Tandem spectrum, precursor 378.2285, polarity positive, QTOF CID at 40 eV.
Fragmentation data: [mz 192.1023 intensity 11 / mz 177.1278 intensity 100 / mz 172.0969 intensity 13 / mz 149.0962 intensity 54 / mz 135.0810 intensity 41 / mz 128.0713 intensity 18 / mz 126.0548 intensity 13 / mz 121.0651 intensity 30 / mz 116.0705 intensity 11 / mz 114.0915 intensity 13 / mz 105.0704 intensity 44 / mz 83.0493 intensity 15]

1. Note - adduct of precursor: [M+H]+
2. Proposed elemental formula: C21H31NO5
3. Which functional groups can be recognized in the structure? carboxylic acid; amide; benzene ring
4. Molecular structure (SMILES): Cc1ccc(C(C)C)c(OC(C)C(=O)N(CCC(=O)O)C2CCOCC2)c1
